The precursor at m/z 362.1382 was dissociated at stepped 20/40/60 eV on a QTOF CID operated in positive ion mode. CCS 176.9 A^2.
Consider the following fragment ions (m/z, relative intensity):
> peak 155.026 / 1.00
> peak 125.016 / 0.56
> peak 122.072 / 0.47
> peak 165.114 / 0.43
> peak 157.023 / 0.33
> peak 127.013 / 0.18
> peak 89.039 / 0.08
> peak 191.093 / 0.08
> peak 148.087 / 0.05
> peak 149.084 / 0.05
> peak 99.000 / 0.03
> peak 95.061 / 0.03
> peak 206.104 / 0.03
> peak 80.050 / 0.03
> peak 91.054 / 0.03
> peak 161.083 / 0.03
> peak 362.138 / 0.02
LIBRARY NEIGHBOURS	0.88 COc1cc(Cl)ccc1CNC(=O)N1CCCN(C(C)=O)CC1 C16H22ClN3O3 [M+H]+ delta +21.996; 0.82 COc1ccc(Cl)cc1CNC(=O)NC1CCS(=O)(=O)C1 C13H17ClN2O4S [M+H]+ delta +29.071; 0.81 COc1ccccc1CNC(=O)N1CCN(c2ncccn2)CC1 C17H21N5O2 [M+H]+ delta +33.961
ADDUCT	[M+H]+
FORMULA	C17H20ClN5O2
PRECURSOR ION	C17H21ClN5O2+
FRAGMENTS	165.114 C8H13N4+; 155.026 C8H8ClO+; 125.016 C7H6Cl+; 122.072 C6H8N3+; 89.039 C7H5+
GROUPS	methoxy; urea; benzene ring; piperazine; pyrimidine; aryl chloride
SMILES	COc1cc(Cl)ccc1CNC(=O)N1CCN(c2ncccn2)CC1
